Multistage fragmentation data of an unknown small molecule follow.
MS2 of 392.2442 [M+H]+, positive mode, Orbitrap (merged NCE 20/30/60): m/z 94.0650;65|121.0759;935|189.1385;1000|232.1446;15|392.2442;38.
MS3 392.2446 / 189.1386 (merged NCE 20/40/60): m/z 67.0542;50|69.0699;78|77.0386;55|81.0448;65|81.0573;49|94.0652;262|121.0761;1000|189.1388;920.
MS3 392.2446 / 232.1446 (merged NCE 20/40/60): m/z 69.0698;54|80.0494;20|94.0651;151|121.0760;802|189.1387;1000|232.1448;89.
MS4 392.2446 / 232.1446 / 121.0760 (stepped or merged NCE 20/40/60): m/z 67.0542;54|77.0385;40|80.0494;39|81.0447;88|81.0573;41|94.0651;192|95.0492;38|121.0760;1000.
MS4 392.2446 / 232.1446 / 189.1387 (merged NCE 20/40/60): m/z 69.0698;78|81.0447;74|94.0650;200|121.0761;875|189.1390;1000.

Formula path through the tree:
C23H30N5O+, minus C11H13N3O gives C12H17N2+
C23H30N5O+, minus C10H12N2 gives C13H18N3O+, minus C6H9NO gives C7H9N2+
C23H30N5O+, minus C10H12N2 gives C13H18N3O+, minus CHNO gives C12H17N2+
What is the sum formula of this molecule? C23H29N5O
Report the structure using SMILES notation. CC(C)(C#N)c1ccc(NC(=O)NC2CCCc3cn(C4CCCC4)nc32)cc1
